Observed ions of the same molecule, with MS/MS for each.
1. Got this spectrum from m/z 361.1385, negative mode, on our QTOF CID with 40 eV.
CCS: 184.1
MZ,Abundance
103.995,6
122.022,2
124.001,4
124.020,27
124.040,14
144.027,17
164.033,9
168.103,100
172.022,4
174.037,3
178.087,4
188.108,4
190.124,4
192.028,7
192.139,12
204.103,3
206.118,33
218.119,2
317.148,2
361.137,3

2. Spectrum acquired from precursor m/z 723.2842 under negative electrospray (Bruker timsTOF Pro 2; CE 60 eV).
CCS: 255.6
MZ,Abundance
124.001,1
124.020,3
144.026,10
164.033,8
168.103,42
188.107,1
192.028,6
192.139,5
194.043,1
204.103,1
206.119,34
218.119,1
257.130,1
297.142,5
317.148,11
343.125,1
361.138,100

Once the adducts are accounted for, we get 362.1458 from 361.1385 as [M-H]-, 362.1457 from 723.2842 as [2M-H]-.
- Which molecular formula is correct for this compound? C16H21F3N2O4
- Assign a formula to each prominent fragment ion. from the [2M-H]- precursor, 361.138 C16H20F3N2O4-; 206.119 C12H16NO2-; 192.028 C7H5F3NO2-; 168.103 C9H14NO2-; 164.033 C6H5F3NO-
- Please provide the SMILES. O=C(O)C1CC2CCCCC2N1C(=O)C1CC(=O)N(CC(F)(F)F)C1
